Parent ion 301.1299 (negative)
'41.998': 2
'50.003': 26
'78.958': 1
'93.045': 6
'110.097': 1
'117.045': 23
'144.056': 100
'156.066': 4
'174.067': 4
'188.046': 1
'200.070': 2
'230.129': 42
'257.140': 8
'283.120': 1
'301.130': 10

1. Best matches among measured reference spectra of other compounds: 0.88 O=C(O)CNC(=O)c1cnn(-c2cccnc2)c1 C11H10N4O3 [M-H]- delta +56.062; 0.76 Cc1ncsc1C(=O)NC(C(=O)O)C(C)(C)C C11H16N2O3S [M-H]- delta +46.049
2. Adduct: [M-H]-
3. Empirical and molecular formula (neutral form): C15H18N4O3
4. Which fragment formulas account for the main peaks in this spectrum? 257.140 C14H17N4O-; 174.067 C9H8N3O-; 156.066 C7H10NO3-; 144.056 C8H6N3-; 50.003 C3N-
5. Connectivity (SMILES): CCC(C)C(NC(=O)c1cnn(-c2cccnc2)c1)C(=O)O
6. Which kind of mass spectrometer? Orbitrap ID-X
7. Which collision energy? NCE 30%
